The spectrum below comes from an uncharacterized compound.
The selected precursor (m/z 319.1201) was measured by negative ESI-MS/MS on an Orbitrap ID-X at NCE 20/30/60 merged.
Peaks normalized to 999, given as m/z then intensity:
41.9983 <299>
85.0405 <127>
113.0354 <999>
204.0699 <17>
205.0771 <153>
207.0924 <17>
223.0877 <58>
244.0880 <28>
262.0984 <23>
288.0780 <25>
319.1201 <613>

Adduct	[M-H]-
Formula	C18H16N4O2
Smiles	CNC(=O)CNC(=O)c1cc(-c2ccccn2)nc2ccccc12
